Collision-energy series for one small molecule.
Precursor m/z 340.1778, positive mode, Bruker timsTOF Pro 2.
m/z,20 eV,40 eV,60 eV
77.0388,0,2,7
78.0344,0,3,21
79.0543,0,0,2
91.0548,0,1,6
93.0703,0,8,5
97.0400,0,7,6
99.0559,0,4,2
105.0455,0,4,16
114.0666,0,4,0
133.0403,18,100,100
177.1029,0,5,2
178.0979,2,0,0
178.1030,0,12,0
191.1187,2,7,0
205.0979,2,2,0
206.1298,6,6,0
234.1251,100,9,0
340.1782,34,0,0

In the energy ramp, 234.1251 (C12H16N3O2+) starts as the base peak and 133.0403 (C7H5N2O+) ends as it.
{"adduct": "[M+H]+", "fragments": "234.1251 C12H16N3O2+; 133.0403 C7H5N2O+; 105.0455 C6H5N2+; 78.0344 C5H4N+", "formula": "C18H21N5O2", "smiles": "CCc1nnc(C23CCCC2CN(C(=O)c2ccc(C#N)n2C)C3)o1"}
